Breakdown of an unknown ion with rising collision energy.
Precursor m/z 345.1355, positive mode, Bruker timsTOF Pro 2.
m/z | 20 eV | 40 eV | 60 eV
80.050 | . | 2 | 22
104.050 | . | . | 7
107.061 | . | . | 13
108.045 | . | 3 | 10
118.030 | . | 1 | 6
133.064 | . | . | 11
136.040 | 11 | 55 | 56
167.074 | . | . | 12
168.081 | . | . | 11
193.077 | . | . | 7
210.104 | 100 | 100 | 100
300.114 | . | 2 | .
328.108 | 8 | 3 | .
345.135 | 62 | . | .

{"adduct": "[M+H]+", "fragments": "210.104 C13H12N3+, 136.040 C7H6NO2+, 108.045 C6H6NO+, 107.061 C6H7N2+, 80.050 C5H6N+", "formula": "C20H16N4O2", "name": "4-methyl-6-oxo-N-(1-phenyl-1H-1,3-benzodiazol-2-yl)-1,6-dihydropyridine-3-carboxamide", "smiles": "Cc1cc(=O)[nH]cc1C(=O)Nc1nc2ccccc2n1-c1ccccc1"}
